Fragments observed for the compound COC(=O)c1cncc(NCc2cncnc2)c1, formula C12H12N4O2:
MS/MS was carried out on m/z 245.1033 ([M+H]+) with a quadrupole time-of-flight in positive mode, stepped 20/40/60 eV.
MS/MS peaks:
Strong: [245.1038 [C12H13N4O2+], 94.0291 [C5H4NO+], 152.0583 [C7H8N2O2+]]
Medium: [213.0777 [C11H9N4O+], 125.0473, 185.0826 [C10H9N4+]]
Weak: [93.0449 [C5H5N2+], 158.0717, 151.0511 [C7H7N2O2+], 80.0499 [C5H6N+], 66.0343, 124.0391 [C6H6NO2+], 131.0605 [C8H7N2+]]
